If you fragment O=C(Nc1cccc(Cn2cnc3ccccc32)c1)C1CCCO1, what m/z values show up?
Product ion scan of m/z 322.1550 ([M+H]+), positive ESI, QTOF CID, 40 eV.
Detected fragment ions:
low, <5%: 131.086
mid, 5-30%: 91.055 [C7H7+]	106.066 [C7H8N+]	108.082 [C7H10N+]	120.082 [C8H10N+]	130.066 [C9H8N+]	132.082 [C9H10N+]	134.061 [C8H8NO+]	143.074 [C10H9N+]	148.077 [C9H10NO+]	158.097 [C11H12N+]
high, >30%: 176.108 [C11H14NO+]
